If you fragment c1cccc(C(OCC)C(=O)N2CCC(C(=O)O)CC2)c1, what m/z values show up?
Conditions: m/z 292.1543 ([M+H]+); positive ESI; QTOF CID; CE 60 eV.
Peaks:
mz | 79.055 | 82.066 | 91.055 | 104.050 | 106.066 | 118.066 | 172.113 | 218.118
height | 0.07 | 0.11 | 1.00 | 0.07 | 0.08 | 0.14 | 0.10 | 0.33
